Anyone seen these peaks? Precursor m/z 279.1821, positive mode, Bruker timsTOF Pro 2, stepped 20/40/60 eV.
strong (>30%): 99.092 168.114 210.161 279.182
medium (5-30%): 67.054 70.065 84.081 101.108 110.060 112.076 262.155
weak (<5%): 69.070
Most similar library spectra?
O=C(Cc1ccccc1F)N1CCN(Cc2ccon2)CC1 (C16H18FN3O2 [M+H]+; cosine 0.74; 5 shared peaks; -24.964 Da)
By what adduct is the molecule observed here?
[M+H]+
Elemental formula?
C14H22N4O2
SMILES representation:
NC1CCCC1C(=O)N1CCN(Cc2ccon2)CC1
